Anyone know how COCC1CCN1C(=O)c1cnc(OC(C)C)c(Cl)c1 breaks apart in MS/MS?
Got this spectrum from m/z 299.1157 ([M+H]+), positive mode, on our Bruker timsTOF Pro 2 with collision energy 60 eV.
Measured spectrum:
155.985 440 C6H3ClNO2+
142.006 56 C6H5ClNO+
127.991 597 C5H3ClNO+
114.011 82 C5H5ClN+
100.980 27
99.996 224 C4H3ClN+
72.984 999
70.065 114 C4H8N+
Collision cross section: 172.0
